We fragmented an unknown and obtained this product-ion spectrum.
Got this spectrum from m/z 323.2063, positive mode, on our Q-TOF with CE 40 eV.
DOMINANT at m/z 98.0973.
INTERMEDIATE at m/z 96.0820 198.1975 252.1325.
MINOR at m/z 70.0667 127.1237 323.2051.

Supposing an [M+H]+ ion, M works out to 323.2063 - 1.0073 = 322.1990 Da.
10 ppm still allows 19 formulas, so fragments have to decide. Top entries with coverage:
C14H25F3N4O +3.0 ppm, 100%
C16H26N4O3 -4.6 ppm, 100%
C12H30N6S2 +5.2 ppm, 100%
Although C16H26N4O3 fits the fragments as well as C14H25F3N4O does, the formula is C14H25F3N4O (+3.0 ppm, RDBE 3).
Product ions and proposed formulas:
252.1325 C10H17F3N3O+, loss of C4H9N
198.1975 C11H24N3+, loss of C3H2F3NO
127.1237 C7H15N2+, loss of C7H11F3N2O
98.0973 C6H12N+, loss of C8H14F3N3O
96.0820 C6H10N+, loss of C8H16F3N3O
70.0667 C4H8N+, loss of C10H18F3N3O; pyrrolinium (proline/pyrrolidine immonium)
Spectrum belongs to 1-methyl-1-[1-(1-methylpiperidin-4-yl)pyrrolidin-3-yl]-3-(2,2,2-trifluoroethyl)urea (C14H25F3N4O); structure given as CN1CCC(N2CCC(N(C)C(=O)NCC(F)(F)F)C2)CC1.
